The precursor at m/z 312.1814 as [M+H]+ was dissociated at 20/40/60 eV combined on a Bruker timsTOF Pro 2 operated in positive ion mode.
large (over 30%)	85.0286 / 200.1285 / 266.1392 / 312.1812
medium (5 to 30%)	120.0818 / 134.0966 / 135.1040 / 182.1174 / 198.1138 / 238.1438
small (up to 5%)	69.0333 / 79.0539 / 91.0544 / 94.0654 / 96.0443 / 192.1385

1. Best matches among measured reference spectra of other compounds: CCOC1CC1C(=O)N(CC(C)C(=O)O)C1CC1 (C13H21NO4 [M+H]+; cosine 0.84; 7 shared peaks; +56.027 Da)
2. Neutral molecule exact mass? 311.1733
3. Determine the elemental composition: C16H25NO5
4. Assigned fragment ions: 266.1392 C14H20NO4+; 238.1438 C13H20NO3+; 200.1285 C10H18NO3+; 182.1174 C10H16NO2+; 85.0286 C4H5O2+
5. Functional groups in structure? carboxylic acid, amide, piperidine
6. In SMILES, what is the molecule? C1C(OCC)C1C(=O)N1CCC(C2OCCC2C(=O)O)CC1
7. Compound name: (2S)-2-[1-(2-ethoxycyclopropanecarbonyl)piperidin-4-yl]oxolane-3-carboxylic acid
